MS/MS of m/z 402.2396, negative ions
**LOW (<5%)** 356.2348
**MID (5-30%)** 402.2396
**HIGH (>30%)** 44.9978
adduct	[M+HCOO]-
formula	C21H31N3O2
fragments	356.2348 C21H30N3O2-
neutral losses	CH2O2 (formic acid from the adduct) to 356.2348
groups	amide; pyridine
smiles	O=C(CC1CCCCC1)NC1CCC(C(=O)NCc2ccccn2)CC1
instrument	Orbitrap ID-X
collision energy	stepped or merged NCE 15/20/60
